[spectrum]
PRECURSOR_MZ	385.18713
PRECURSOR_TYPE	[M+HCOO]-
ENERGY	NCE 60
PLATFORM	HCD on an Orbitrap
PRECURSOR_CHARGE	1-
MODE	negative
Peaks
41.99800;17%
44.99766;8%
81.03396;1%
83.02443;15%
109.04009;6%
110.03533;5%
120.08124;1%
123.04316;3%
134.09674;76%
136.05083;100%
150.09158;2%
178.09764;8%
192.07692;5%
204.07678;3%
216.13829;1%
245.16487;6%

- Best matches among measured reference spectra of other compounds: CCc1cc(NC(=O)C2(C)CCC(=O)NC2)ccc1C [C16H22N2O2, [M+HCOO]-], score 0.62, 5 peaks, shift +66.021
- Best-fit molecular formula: C19H24N4O2
- Diagnostic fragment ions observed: 41.99800 = cyanate
- Functional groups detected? amide, benzene ring, piperidine
- Elucidated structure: [nH]1ncc(N2CCCC(C(=O)Nc3cccc(C(C)C)c3)C2)cc1=O
- What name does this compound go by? 1-(6-OXO-1,6-DIHYDROPYRIDAZIN-4-YL)-N-[3-(PROPAN-2-YL)PHENYL]PIPERIDINE-3-CARBOXAMIDE
